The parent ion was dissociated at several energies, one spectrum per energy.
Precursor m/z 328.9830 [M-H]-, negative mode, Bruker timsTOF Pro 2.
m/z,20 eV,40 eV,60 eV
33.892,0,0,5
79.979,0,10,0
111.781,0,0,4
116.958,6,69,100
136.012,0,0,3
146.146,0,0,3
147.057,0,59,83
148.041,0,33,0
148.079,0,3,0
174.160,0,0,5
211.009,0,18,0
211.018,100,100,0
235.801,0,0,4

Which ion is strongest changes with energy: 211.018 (C8H7N2O3S-) at the low end, 116.958 (C4H2ClS-) at the high end.
FRAGMENTS: 211.018 C8H7N2O3S-, 116.958 C4H2ClS-
FORMULA: C12H11ClN2O3S2
NAME: 3-chloro-N-(4-methyl-3-sulfamoylphenyl)thiophene-2-carboxamide
SMILES: c1(Cl)ccsc1C(=O)Nc1ccc(C)c(S(N)(=O)=O)c1
